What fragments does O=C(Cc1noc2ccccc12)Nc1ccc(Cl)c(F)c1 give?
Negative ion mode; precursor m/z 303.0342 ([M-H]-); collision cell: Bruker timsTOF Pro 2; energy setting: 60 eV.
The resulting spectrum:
**major, 30-100%** 118.0298 [C7H4NO-]
**moderate, 5-30%** 91.0196	92.0267	102.0353 [C7H4N-]	132.0455 [C8H6NO-]
**minor, 0-5%** 90.0343 [C6H4N-]	131.0382
Ion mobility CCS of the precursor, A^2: 166.3
